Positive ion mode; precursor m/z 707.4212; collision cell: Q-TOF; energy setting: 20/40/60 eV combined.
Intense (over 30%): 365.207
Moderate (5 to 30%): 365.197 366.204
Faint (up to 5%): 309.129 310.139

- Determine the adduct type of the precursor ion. [2M+Na]+
- Predicted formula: C18H26N6O
- Note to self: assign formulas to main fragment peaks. 365.207 C18H26N6NaO+
